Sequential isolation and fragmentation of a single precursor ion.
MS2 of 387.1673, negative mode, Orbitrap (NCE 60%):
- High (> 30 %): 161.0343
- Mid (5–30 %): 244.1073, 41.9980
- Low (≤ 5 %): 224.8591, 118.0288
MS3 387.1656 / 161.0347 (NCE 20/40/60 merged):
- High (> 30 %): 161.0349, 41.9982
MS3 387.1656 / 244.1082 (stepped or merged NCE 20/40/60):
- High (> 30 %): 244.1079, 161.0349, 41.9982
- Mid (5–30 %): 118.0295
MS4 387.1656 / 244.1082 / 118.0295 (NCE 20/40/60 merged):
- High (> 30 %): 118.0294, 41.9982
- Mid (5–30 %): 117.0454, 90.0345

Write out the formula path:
C19H23N4O5-, minus C11H18N2O3 gives C8H5N2O2-
C19H23N4O5-, minus C6H9NO3 gives C13H14N3O2-
1. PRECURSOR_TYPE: [M-H]-
2. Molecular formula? C19H24N4O5
3. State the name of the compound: ethyl 2-(4-(2,4-dioxo-1,2-dihydroquinazolin-3(4H)-yl)piperidine-1-carboxamido)propanoate
4. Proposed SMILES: CCOC(=O)C(C)NC(=O)N1CCC(n2c(=O)[nH]c3ccccc3c2=O)CC1
